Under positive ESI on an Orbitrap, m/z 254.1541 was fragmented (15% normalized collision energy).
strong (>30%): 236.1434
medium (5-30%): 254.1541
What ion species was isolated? [M+H]+. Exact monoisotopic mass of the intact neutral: 253.1467. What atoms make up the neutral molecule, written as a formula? C17H19NO. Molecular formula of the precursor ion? C17H20NO+. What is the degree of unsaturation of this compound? 9. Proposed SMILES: OC(c1ccccc1)(c1ccccc1)C1CCCN1.
